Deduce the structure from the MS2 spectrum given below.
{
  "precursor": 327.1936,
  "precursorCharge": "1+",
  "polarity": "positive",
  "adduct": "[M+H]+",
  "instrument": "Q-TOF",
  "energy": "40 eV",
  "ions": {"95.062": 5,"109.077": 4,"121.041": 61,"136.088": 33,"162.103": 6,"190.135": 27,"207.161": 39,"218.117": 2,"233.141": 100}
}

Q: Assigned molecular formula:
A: C17H22N6O
Q: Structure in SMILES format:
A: CCc1cc(N2CCC(NC(=O)Nc3cccnc3)CC2)ncn1
Q: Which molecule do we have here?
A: 3-[1-(6-ethylpyrimidin-4-yl)piperidin-4-yl]-1-(pyridin-3-yl)urea
